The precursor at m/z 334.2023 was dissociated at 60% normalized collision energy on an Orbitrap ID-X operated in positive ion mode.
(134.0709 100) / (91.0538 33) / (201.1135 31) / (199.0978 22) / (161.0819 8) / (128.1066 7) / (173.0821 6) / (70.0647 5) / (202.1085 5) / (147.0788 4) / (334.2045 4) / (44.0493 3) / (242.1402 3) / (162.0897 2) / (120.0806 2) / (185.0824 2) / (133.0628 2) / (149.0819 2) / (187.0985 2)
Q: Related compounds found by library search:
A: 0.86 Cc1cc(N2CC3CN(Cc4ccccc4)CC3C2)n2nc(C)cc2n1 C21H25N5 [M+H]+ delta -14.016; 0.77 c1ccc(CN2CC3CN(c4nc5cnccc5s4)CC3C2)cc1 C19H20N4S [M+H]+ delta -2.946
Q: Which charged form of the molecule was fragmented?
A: [M+H]+
Q: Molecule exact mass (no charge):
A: 333.1953
Q: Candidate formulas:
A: C16H28FNO5 (-0.4 ppm), C12H24F5N5 (-0.5 ppm), C20H23N5 (-1.0 ppm), C17H32FNS2 (-3.0 ppm), C9H25F2N7O4 (+4.2 ppm); 9 CHNOPSFCl formulas within 5 ppm
Q: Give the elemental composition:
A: C20H23N5
Q: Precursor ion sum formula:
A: C20H24N5+
Q: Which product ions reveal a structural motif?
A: 91.0538 = benzyl/tropylium; 70.0647 = pyrrolinium (proline/pyrrolidine immonium)
Q: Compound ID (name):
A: 2-benzyl-5-{6-methyl-5H-pyrrolo[3,2-d]pyrimidin-4-yl}-octahydropyrrolo[3,4-c]pyrrole
Q: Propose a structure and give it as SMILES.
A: Cc1cc2ncnc(N3CC4CN(Cc5ccccc5)CC4C3)c2[nH]1
